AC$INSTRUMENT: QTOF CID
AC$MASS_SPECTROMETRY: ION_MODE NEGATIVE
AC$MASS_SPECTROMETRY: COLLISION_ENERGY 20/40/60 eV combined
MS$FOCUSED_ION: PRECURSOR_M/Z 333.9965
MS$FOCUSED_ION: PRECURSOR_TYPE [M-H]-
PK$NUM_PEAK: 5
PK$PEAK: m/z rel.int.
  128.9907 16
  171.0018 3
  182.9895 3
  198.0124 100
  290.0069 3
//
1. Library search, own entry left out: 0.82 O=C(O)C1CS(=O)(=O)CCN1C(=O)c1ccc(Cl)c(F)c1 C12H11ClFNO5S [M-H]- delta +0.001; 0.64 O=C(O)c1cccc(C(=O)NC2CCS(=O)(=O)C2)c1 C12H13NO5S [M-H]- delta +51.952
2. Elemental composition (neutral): C12H11ClFNO5S
3. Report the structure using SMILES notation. Clc1cc(C(=O)N2CCS(=O)(=O)CC2C(=O)O)ccc1F
